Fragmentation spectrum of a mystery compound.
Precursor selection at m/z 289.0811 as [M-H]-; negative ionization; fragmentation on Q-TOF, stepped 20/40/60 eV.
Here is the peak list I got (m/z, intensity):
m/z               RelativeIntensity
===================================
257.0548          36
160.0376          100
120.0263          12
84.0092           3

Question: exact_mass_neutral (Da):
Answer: 290.0878
Question: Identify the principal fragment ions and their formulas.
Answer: 257.0548 C11H8F3N2O2-, 160.0376 C7H5F3N-
Question: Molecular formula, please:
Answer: C12H13F3N2O3
Question: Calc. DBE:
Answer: 6
Question: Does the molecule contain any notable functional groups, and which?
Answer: ester; amide; methoxy; aniline nitrogen; benzene ring; trifluoromethyl
Question: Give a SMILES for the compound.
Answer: COC(=O)CNC(=O)CNc1cccc(C(F)(F)F)c1
Question: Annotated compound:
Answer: methyl 2-(2-{[3-(trifluoromethyl)phenyl]amino}acetamido)acetate
